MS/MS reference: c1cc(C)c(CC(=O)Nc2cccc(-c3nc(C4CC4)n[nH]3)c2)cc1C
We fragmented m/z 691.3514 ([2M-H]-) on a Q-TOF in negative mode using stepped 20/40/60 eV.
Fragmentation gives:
199.097;0.03 225.072;0.09 225.078;0.28 345.171;1.00
CCS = 266.0
